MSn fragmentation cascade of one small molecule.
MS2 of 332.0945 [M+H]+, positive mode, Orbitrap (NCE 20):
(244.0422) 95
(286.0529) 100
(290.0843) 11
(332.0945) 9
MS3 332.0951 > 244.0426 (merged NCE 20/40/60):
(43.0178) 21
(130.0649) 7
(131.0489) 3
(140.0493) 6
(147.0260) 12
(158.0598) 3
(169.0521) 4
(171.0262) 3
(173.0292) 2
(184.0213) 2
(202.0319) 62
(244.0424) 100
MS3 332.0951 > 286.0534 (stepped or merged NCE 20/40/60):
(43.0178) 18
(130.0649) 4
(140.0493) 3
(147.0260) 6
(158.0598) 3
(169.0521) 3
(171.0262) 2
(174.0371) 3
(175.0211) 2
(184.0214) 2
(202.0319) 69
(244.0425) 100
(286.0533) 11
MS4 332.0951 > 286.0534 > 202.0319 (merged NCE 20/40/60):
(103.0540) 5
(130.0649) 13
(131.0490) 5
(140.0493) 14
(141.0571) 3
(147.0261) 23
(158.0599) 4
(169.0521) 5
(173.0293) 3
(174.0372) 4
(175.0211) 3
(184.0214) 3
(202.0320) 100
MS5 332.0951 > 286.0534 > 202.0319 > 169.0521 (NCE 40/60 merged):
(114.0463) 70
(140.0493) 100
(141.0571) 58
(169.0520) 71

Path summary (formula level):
C17H18NO4S+ -(C4H8O2)-> C13H10NO2S+
C17H18NO4S+ -(C2H6O)-> C15H12NO3S+
1. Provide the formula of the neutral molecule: C17H17NO4S
2. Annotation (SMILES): c1cccc(-c2c(C(C)=O)sc(NC(C)=O)c2C(=O)OCC)c1
